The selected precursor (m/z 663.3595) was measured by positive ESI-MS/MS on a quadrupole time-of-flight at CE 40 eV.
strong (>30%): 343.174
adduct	[2M+Na]+
formula	C16H24N4O3
rdbe	7
